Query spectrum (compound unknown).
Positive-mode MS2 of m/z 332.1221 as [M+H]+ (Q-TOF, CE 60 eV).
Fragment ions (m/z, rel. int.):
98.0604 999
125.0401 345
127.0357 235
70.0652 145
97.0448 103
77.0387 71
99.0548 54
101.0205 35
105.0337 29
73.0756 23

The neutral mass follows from [M+H]+ as 332.1221 - 1.0073 = 331.1148 Da.
10 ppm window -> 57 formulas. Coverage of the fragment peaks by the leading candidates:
C14H16F3N3O3 +1.4 ppm, 100%
C10H15F2N9S +2.7 ppm, 100%
C12H13F4N7 -6.1 ppm, 100%
Fragment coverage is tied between C14H16F3N3O3 and C12H13F4N7; the assignment is C14H16F3N3O3 (+1.4 ppm, RDBE 7).
Taking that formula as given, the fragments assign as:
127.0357 C7H5F2+, loss of C7H12FN3O3
125.0401 C7H6FO+, loss of C7H11F2N3O2
99.0548 C4H7N2O+, loss of C10H10F3NO2
98.0604 C5H8NO+, loss of C9H9F3N2O2
97.0448 C6H6F+, loss of C8H11F2N3O3
77.0387 C6H5+, loss of C8H12F3N3O3; phenyl
70.0652 C4H8N+, loss of C10H9F3N2O3; pyrrolinium (proline/pyrrolidine immonium)
Assigned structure N1(C)CC(NC(=O)NCc2cc(F)ccc2OC(F)F)CC1=O; molecular formula C14H16F3N3O3.
